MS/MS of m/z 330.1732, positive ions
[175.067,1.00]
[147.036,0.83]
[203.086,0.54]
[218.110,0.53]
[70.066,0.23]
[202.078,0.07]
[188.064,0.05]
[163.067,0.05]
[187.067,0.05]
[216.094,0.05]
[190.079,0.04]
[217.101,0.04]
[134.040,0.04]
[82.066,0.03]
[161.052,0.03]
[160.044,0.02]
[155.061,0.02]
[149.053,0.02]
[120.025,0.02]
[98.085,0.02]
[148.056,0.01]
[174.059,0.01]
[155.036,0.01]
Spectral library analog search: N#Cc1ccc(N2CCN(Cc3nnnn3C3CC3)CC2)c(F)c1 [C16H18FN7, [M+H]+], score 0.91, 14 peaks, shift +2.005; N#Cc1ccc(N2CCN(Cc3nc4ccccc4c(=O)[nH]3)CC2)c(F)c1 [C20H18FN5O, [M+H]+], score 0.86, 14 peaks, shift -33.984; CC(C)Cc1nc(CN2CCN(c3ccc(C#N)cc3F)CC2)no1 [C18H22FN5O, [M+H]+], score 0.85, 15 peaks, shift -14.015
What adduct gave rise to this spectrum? [M+H]+
Monoisotopic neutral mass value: 329.1652
Formula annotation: C17H20FN5O
Which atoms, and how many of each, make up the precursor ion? C17H21FN5O+
Number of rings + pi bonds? 10
Functional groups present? tertiary amine; aniline nitrogen; nitrile; benzene ring; piperazine; aryl fluoride
Structure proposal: CC(C)c1nc(CN2CCN(c3ccc(C#N)cc3F)CC2)no1
Instrument: Bruker timsTOF Pro 2
Energy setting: 40 eV
CCS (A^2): 187.7
